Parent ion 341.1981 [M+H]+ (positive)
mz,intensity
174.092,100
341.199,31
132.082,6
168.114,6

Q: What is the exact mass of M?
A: 340.1899
Q: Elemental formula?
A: C19H24N4O2
Q: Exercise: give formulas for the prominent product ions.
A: 174.092 C11H12NO+; 168.114 C8H14N3O+; 132.082 C9H10N+
Q: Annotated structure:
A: CC(=O)N1CCC(NC(=O)CCc2cn(C)nc2C)c2ccccc21
Q: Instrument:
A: Bruker timsTOF Pro 2
Q: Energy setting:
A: 20 eV
Q: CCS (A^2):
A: 170.1
